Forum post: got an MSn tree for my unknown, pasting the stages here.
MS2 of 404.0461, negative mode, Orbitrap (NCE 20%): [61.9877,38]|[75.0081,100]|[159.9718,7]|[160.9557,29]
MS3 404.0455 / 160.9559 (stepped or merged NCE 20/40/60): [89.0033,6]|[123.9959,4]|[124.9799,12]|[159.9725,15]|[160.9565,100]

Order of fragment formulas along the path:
C20H16Cl2NO4-, minus C14H13NO3 gives C6H3Cl2O-
{"adduct": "[M-H]-", "formula": "C20H17Cl2NO4", "smiles": "O=C(COc1ccc(Cl)cc1Cl)NCC(O)c1ccc(-c2ccco2)cc1"}
